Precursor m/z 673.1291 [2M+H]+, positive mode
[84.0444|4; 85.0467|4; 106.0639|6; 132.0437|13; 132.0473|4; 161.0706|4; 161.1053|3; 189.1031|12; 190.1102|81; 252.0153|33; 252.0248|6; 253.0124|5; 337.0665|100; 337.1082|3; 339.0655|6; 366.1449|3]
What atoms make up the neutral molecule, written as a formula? C15H16N2O3S2. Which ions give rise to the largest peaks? 252.0153 C11H10NO2S2+, 190.1102 C11H14N2O+, 189.1031 C11H13N2O+, 161.0706 C9H9N2O+, 132.0437 C8H6NO+, 106.0639 C7H8N+, 84.0444 C4H6NO+. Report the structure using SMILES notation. O=C(Cc1ccc(NS(=O)(=O)c2cccs2)cc1)N1CCC1. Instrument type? Bruker timsTOF Pro 2. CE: 60 eV. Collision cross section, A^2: 243.2.
